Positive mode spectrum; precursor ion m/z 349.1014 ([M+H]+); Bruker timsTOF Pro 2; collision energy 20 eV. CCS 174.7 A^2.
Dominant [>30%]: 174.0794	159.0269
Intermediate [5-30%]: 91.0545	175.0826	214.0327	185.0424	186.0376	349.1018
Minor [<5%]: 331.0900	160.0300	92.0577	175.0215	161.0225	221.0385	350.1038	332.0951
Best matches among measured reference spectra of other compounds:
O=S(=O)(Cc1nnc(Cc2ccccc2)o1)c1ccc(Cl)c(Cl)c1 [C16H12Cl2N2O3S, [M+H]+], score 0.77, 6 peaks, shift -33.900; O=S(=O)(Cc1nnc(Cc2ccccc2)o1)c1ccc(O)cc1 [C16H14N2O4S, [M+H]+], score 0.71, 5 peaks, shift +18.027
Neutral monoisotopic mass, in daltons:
348.0932
Possible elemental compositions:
C17H14F6O (-2.2 ppm), C12H20F3O6P (-2.4 ppm), C20H16N2O2S (+2.5 ppm), C9H13F5N6O3 (-8.1 ppm), C11H24O8S2 (+8.2 ppm); 111 CHNOPSFCl formulas within 10 ppm
Molecular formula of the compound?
C20H16N2O2S
Main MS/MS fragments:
174.0794 C10H10N2O+, 159.0269 C10H7S+, 91.0545 C7H7+
Identify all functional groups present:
benzene ring
Elucidated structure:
O=S(Cc1nnc(Cc2ccccc2)o1)c1ccc2ccccc2c1
